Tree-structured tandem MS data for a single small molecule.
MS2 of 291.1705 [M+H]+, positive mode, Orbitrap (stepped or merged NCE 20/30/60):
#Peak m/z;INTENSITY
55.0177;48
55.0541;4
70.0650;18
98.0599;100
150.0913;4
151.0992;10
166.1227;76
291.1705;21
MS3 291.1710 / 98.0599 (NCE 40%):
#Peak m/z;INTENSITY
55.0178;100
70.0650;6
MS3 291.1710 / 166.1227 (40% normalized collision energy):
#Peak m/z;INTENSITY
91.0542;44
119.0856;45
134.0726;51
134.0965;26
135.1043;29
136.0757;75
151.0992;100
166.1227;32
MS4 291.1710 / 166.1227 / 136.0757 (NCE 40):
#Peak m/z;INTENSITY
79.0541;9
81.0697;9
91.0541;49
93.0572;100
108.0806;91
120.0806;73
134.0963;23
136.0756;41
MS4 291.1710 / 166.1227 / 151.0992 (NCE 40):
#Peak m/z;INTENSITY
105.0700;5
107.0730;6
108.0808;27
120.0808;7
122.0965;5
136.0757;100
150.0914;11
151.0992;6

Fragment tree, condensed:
C16H23N2O3+, minus C11H15NO2 gives C5H8NO+
C16H23N2O3+, minus C6H7NO2 gives C10H16NO+, minus C2H6 gives C8H10NO+
C16H23N2O3+, minus C6H7NO2 gives C10H16NO+, minus CH3 gives C9H13NO+
Q: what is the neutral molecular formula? C16H22N2O3. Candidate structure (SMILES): COc1cc(C)c(NC(=O)C2CCCC(=O)N2)c(C)c1C.
